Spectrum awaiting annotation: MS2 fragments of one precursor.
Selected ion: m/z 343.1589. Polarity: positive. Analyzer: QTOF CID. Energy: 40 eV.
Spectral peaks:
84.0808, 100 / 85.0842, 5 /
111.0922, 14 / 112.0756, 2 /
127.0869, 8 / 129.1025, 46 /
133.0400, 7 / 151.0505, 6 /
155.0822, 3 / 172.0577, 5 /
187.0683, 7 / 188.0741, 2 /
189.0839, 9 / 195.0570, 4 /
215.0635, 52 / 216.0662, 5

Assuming [M+H]+, subtracting the adduct gives 343.1589 - 1.0073 = 342.1516 Da for the neutral.
51 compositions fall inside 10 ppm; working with C15H20F2N4O3 (+3.7 ppm; RDBE 7).
So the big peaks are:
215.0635 C9H9F2N2O2+, loss of C6H12N2O
189.0839 C8H11F2N2O+, loss of C7H10N2O2
187.0683 C8H9F2N2O+, loss of C7H12N2O2
151.0505 C7H7N2O2+, loss of C8H14F2N2O
133.0400 C7H5N2O+, loss of C8H16F2N2O2
129.1025 C6H13N2O+, loss of C9H8F2N2O2
127.0869 C6H11N2O+, loss of C9H10F2N2O2
111.0922 C6H11N2+, loss of C9H10F2N2O3
84.0808 C5H10N+, loss of C10H11F2N3O3; tetrahydropyridinium (piperidine type)
Compound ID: 1-{[2-(2,2-difluoroethoxy)pyridin-4-yl]methyl}-3-(4-methyl-2-oxopiperidin-3-yl)urea; molecular formula C15H20F2N4O3; SMILES CC1CCNC(=O)C1NC(=O)NCc1ccnc(OCC(F)F)c1
